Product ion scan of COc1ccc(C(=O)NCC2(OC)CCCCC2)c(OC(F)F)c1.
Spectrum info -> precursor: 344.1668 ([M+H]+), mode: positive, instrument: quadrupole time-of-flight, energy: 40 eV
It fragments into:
peakList = [(67.054, 2, "C5H7+"), (95.086, 20, "C7H11+"), (151.040, 47), (153.035, 46), (183.047, 2), (198.056, 11, "C9H9FNO3+"), (201.037, 100, "C9H7F2O3+"), (292.134, 2, "C16H19FNO3+")]
